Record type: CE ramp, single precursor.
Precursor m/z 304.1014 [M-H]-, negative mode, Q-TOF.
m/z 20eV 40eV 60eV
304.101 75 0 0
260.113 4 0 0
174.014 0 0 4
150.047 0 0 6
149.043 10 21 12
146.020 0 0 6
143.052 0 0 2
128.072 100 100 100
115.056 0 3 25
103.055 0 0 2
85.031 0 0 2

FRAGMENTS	149.043 C9H9S-, 128.072 C6H10NO2-, 115.056 C9H7-
FORMULA	C16H19NO3S
SMILES	N1(C(=O)C2SCCc3ccccc32)CCC(C)(C(=O)O)C1
